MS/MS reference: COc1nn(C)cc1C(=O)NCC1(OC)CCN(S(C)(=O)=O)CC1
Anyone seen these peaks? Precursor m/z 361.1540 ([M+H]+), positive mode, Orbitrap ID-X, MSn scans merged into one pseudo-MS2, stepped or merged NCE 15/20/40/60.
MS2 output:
42.034:2[C2H4N+] 44.049:5[C2H6N+] 53.002:3[C3HO+] 55.018:4[C3H3O+] 71.060:9[C3H7N2+] 82.029:10[C4H4NO+] 94.065:2[C6H8N+] 96.081:5[C6H10N+] 124.027:5[C5H4N2O2+] 139.050:100[C6H7N2O2+] 174.058:4[C7H12NO2S+] 329.128:59[C13H21N4O4S+] 361.152:5[C14H25N4O5S+]
